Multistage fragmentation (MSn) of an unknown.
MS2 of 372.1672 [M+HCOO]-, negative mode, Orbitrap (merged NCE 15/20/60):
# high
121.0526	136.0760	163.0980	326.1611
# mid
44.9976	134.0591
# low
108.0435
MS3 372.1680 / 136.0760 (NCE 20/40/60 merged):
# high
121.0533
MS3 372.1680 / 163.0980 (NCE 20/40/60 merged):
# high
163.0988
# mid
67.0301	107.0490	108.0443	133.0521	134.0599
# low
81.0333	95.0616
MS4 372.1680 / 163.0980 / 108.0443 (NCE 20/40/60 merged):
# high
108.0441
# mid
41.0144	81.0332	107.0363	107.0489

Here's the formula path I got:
C18H22N5O4-, minus C10H12N4O3 gives C8H10NO-
Assigned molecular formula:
C17H21N5O2
Report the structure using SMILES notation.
COc1ccc(C)cc1NC(=O)Nc1cnc(N2CCCC2)nc1
